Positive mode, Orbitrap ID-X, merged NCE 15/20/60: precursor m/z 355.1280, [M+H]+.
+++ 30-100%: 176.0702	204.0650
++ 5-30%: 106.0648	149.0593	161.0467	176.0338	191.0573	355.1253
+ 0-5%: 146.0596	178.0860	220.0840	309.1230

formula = C19H18N2O5
smiles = c1cc(OC)c2[nH]c(C(=O)NC(C(=O)O)c3ccccc3)cc2c1OC
